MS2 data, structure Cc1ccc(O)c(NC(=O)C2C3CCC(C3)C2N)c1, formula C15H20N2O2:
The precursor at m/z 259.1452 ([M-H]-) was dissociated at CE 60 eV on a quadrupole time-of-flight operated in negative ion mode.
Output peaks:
107.0377	8
120.0440	6
121.0531	56
122.0610	100
CCS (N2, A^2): 165.8
